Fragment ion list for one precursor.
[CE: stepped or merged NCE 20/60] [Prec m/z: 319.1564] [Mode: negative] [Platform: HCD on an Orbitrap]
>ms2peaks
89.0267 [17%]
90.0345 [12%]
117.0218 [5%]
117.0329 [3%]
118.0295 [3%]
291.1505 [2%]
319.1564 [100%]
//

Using [M-H]-, the arithmetic 319.1564 + 1.0073 gives 320.1637 Da for M.
Tolerance 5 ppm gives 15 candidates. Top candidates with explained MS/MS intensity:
C19H20N4O -0.1 ppm, 100%
C11H22ClFN8 -1.0 ppm, 81%
C9H18F2N10O +1.1 ppm, 100%
C16H21FN4O2 -3.7 ppm, 100%
C14H20F4N4 +4.0 ppm, 76%
Fragment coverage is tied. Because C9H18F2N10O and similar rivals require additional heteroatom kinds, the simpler C19H20N4O is chosen (-0.1 ppm; RDBE 12).
Can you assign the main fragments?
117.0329 C6H3N3-, loss of C13H16NO
90.0345 C6H4N-, loss of C13H15N3O
Fragment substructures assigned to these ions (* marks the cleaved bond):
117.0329 *c1ccc2n[nH]nc2c1
Match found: C19H20N4O / Cc1ccccc1C1CCN(C(=O)c2ccc3n[nH]nc3c2)CC1
